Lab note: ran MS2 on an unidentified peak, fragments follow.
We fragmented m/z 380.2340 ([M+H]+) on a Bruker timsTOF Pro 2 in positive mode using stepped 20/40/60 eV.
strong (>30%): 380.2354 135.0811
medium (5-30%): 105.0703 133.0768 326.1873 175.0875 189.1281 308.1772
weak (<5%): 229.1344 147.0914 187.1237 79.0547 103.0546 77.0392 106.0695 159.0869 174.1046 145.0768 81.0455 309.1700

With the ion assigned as [M+H]+, the free molecule has mass 380.2340 - 1.0073 = 379.2267.
36 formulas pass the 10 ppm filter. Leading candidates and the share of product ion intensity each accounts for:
C23H29N3O2 +2.0 ppm, 91%
C18H30ClN7 +4.2 ppm, 91%
C16H26FN9O +6.0 ppm, 93%
Product-ion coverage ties C23H29N3O2 with C16H26FN9O; formula assigned as C23H29N3O2 (+2.0 ppm, RDBE 11).
Subformula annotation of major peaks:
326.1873 C19H24N3O2+, loss of C4H6
308.1772 C19H22N3O+, loss of C4H8O
229.1344 C14H17N2O+, loss of C9H13NO
187.1237 C12H15N2+, loss of C11H15NO2
175.0875 C10H11N2O+, loss of C13H19NO
147.0914 C9H11N2+, loss of C14H19NO2
135.0811 C9H11O+, loss of C14H19N3O
133.0768 C8H9N2+, loss of C15H21NO2
105.0703 C8H9+, loss of C15H21N3O2
Fragment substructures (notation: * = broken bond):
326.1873 *n1nccc1C12CCC(C1)C2C(=O)NCc1cccc(OC)c1C
229.1344 *C(=O)C1C2CCC1(c1ccnn1C1CCC1)C2
187.1237 *C1CCC(*)(c2ccnn2C2CCC2)C1
175.0875 *C(=O)C1C2CCC1(c1ccnn1*)C2
Taken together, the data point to COc1cccc(CNC(=O)C2C3CCC2(c2ccnn2C2CCC2)C3)c1C (C23H29N3O2).
